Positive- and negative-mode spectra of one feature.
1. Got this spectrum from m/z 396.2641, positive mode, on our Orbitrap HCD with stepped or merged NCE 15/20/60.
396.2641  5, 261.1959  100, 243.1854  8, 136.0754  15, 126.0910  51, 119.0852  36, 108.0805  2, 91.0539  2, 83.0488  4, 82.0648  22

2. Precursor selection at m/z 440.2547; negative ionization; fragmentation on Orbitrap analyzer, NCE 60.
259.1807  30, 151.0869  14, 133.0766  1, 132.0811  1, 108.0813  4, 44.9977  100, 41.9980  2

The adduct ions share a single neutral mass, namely 395.2568 from 396.2641 as [M+H]+; 395.2565 from 440.2547 as [M+HCOO]-.
Formula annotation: C24H33N3O2. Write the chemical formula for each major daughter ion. from the [M+H]+ precursor, 261.1959 C16H25N2O+, 136.0754 C8H10NO+, 126.0910 C7H12NO+, 119.0852 C9H11+, 82.0648 C5H8N+. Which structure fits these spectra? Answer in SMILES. CCc1ccc(CNC(=O)CC2CCN(C(=O)c3[nH]c(C)c(C)c3C)CC2)cc1. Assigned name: N-[(4-ethylphenyl)methyl]-2-[1-(3,4,5-trimethyl-1H-pyrrole-2-carbonyl)piperidin-4-yl]acetamide.
